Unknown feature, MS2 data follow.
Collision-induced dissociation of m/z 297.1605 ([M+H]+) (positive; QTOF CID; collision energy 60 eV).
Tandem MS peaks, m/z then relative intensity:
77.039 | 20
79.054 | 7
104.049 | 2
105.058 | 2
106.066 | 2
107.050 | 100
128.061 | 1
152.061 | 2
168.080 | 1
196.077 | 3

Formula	C18H20N2O2
Smiles	c1cc(O)ccc1CNc1cc(C(=O)NC2CC2)ccc1C
